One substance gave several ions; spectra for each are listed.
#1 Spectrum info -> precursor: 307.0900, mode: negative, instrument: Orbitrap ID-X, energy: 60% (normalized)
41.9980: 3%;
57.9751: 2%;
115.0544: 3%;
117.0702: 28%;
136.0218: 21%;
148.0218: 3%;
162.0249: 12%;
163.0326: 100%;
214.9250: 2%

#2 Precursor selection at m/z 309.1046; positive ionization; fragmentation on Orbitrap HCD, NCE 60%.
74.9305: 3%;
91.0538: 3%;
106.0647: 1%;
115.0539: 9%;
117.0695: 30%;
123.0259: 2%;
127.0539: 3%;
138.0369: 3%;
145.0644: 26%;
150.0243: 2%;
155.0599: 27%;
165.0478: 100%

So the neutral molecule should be 308.0973 from 307.0900 as [M-H]-; 308.0973 from 309.1046 as [M+H]+.
{"formula": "C18H16N2OS", "fragments": "from the [M+H]+ precursor, 165.0478 C8H9N2S+, 145.0644 C10H9O+, 127.0539 C10H7+, 117.0695 C9H9+, 115.0539 C9H7+", "smiles": "Cc1ccc2nc(NC(=O)C3CC3c3ccccc3)sc2c1"}
